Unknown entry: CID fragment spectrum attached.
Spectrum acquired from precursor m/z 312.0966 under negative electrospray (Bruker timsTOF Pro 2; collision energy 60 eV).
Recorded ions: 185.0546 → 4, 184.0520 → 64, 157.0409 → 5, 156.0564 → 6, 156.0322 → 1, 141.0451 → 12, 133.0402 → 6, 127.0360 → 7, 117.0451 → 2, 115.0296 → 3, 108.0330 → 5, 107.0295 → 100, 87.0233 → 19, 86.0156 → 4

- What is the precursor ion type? [M-H]-
- Neutral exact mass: 313.1027
- Which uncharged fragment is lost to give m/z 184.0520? C7H6F2
- State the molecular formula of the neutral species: C17H13F2N3O
- Compound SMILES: Cc1cc(F)c(C(=O)Nc2ccccc2-c2ncc[nH]2)cc1F
- Exam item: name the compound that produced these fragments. 2,5-difluoro-N-[2-(1H-imidazol-2-yl)phenyl]-4-methylbenzamide
